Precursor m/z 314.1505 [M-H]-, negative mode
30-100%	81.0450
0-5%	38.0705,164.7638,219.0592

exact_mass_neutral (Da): 315.1583
Elemental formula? C17H21N3O3
Exercise: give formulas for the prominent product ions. 81.0450 C4H5N2-
Connectivity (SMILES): Cc1nn(C(C)(C)C)cc1C(=O)NCc1ccc(C(=O)O)cc1
Instrument: Bruker timsTOF Pro 2
Which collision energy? 60 eV
Collision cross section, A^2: 203.5
